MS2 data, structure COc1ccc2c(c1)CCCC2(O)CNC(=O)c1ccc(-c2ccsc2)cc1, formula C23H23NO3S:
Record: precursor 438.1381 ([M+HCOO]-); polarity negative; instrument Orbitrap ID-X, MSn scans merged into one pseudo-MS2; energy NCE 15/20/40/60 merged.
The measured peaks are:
mz,intensity,formula
44.9975,53,
159.0262,58,C10H7S-
160.0516,2,C10H8O2-
175.0755,14,C11H11O2-
186.0372,5,C11H8NS-
187.0208,3,C11H7OS-
188.0529,6,C11H10NS-
202.0322,2,C11H8NOS-
214.0319,3,C12H8NOS-
216.0476,100,C12H10NOS-
392.1304,78,C23H22NO3S-
